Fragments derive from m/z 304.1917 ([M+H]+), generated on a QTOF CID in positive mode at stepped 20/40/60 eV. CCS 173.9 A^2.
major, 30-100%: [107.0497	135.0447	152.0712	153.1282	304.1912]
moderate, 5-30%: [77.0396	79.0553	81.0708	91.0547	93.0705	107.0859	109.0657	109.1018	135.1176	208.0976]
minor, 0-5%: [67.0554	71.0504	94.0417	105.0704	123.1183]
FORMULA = C18H25NO3
SMILES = Cc1ccc(O)cc1C(=O)NC1CCOC2(CCCCC2)C1
